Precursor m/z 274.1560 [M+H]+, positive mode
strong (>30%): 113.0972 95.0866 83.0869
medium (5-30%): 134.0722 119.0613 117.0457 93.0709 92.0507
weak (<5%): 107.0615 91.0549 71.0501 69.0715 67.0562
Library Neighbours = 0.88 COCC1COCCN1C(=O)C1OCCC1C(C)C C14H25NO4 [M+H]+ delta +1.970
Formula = C15H19N3O2
Fragments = 134.0722 C7H8N3+; 119.0613 C7H7N2+; 113.0972 C7H13O+; 95.0866 C7H11+; 83.0869 C6H11+
Smiles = c1(-c2noc(C3OCCC3C(C)C)n2)ncccc1C
Instrument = Bruker timsTOF Pro 2
Collision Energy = 40 eV
Ccs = 166.4
